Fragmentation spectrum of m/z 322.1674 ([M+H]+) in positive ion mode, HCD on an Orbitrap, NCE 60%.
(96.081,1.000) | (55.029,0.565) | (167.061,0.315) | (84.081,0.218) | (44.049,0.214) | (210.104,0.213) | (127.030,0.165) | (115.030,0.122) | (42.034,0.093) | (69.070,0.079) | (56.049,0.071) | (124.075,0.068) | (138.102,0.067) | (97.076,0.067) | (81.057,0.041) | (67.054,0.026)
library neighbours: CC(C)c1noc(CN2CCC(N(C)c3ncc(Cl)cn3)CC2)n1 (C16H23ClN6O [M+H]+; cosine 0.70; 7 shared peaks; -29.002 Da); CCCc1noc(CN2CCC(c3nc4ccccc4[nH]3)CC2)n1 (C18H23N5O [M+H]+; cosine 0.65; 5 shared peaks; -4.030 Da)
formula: C15H20FN5O2
precursor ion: C15H21FN5O2+
groups: tertiary amine, piperidine, pyrimidine, aryl fluoride
smiles: CC(C)c1noc(CN2CCC(Oc3ncc(F)cn3)CC2)n1
